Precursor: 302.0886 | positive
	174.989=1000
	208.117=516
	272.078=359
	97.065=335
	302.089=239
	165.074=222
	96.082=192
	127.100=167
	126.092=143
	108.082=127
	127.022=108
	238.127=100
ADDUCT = [M+H-H2O]+
CANDIDATE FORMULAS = C13H21NO4S2 (+2.2 ppm), C13H22ClN3S2 (-7.8 ppm), C11H12F3N5O3 (+8.3 ppm); 60 CHNOPSFCl formulas within 10 ppm
FORMULA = C13H21NO4S2
NAME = N-[(4-hydroxyoxan-4-yl)methyl]-N,4,5-trimethylthiophene-2-sulfonamide
SMILES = Cc1cc(S(=O)(=O)N(C)CC2(O)CCOCC2)sc1C
INSTRUMENT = Bruker timsTOF Pro 2
COLLISION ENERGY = 20 eV
CCS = 163.9
